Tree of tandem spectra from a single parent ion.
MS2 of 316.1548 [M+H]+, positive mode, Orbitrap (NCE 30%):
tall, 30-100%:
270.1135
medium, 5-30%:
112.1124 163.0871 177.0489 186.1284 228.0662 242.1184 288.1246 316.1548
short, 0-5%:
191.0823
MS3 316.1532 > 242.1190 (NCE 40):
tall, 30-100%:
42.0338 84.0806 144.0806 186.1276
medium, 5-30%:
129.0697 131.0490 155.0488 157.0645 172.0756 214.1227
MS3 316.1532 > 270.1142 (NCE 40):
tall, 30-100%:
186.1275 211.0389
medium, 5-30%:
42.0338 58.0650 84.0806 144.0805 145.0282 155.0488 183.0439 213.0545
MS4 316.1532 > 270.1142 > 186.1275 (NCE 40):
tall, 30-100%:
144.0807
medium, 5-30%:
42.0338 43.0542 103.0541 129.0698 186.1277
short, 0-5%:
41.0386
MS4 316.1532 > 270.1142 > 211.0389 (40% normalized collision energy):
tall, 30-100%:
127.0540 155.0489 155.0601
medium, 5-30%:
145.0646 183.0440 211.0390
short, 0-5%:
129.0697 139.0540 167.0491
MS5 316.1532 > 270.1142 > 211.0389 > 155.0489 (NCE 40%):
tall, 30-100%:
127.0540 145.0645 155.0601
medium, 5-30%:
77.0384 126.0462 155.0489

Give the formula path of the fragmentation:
C18H22NO4+ -(C3H6O2)-> C15H16NO2+
C18H22NO4+ -(C2H6O)-> C16H16NO3+ -(C3O3)-> C13H16N+
C18H22NO4+ -(C2H6O)-> C16H16NO3+ -(C3H9N)-> C13H7O3+ -(C2O2)-> C11H7O+
formula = C18H21NO4
name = ethyl 4-hydroxy-2-methyl-6-oxo-5-phenyl-1-propyl-1,6-dihydro-3-pyridinecarboxylate
smiles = CCCn1c(C)c(C(=O)OCC)c(O)c(-c2ccccc2)c1=O
